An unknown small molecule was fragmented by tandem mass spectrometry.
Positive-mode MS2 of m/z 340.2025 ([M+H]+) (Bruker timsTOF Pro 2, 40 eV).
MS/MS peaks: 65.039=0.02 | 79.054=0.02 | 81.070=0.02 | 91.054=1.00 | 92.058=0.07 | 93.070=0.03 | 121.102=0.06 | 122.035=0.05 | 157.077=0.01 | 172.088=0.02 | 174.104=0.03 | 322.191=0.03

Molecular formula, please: C20H25N3O2. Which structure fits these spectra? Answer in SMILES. O=C(Nc1cnn(Cc2ccccc2)c1)C1CC2CC(O)CC(C2)C1.
